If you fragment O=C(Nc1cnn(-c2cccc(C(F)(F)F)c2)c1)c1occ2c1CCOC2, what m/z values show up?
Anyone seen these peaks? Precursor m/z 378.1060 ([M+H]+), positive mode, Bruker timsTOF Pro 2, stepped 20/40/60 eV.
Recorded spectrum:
65.039 2
93.034 8
121.029 55
151.039 69
172.037 4
207.077 3
360.096 3
378.106 100
Ion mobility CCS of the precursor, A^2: 194.7
